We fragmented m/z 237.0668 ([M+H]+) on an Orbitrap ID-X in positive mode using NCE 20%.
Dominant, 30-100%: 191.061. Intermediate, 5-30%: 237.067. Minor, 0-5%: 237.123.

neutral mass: 236.0597
candidate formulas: C8H14Cl2N4 (-0.1 ppm), C11H9FN2O3 (-0.8 ppm), C6H10ClFN6O (+2.8 ppm), C13H13ClO2 (-3.7 ppm), C14H8N2O2 (+4.0 ppm); 11 CHNOPSFCl formulas within 5 ppm
formula: C11H9FN2O3
smiles: c1(-n2[nH]c(CC(=O)O)cc2=O)ccc(F)cc1
